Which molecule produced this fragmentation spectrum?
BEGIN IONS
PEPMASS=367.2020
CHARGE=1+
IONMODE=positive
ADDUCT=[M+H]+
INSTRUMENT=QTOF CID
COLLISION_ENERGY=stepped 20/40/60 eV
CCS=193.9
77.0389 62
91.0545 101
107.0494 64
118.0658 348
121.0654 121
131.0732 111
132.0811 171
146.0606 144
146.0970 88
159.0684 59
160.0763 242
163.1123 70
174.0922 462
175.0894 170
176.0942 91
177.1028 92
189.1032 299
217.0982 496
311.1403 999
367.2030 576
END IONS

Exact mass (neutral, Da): 366.1943. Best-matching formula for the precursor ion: C22H27N2O3+. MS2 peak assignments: 311.1403 C18H19N2O3+, 217.0982 C12H13N2O2+, 189.1032 C11H13N2O+, 174.0922 C11H12NO+, 118.0658 C8H8N+. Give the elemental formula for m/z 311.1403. C18H19N2O3+. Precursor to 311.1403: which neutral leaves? C4H8. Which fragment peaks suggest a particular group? 91.0545 = benzyl/tropylium. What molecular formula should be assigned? C22H26N2O3. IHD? 11. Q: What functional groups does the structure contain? amide, benzene ring. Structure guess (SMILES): CCC(C)c1ccccc1OCC(=O)N1CCCc2c(C(N)=O)cccc21. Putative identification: 1-{2-[2-(butan-2-yl)phenoxy]acetyl}-1,2,3,4-tetrahydroquinoline-5-carboxamide.
